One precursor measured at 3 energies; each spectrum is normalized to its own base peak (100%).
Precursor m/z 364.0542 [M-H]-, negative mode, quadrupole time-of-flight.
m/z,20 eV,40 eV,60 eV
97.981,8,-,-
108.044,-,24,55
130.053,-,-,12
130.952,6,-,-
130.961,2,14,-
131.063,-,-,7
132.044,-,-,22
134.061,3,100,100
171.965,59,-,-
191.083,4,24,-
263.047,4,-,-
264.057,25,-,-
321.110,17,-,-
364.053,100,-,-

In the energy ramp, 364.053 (C14H14N5O3S2-) starts as the base peak and 134.061 (C8H8NO-) ends as it.
Question: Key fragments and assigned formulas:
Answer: 191.083 C10H11N2O2-; 171.965 C4H2N3OS2-; 134.061 C8H8NO-; 132.044 C8H6NO-; 108.044 C6H6NO-
Question: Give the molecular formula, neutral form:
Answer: C14H15N5O3S2
Question: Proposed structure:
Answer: CNC(=O)C1CN(C(=O)CSc2nnc(N)s2)c2ccccc2O1
